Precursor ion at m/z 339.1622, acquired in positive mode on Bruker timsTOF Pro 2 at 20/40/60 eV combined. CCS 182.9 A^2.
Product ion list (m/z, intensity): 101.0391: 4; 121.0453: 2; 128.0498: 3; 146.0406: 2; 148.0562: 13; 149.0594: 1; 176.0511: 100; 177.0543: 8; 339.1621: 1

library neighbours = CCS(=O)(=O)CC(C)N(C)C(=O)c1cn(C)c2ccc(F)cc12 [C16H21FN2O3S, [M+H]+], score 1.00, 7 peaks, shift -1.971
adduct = [M+H]+
neutral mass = 338.1543
formula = C19H19FN4O
groups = amide, benzene ring, indole, piperidine, pyrimidine, aryl fluoride
smiles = Cn1cc(C(=O)N2CCC(c3ccncn3)CC2)c2cc(F)ccc21
